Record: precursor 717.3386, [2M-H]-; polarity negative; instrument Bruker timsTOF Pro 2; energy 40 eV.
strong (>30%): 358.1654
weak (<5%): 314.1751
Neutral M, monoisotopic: 359.1733
Molecular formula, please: C20H25NO5
Main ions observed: 358.1654 C20H24NO5-; 314.1751 C19H24NO3-
SMILES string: N1(C(=O)C2CC2c2ccc3c(c2)OCCO3)CCCCC1CCC(=O)O
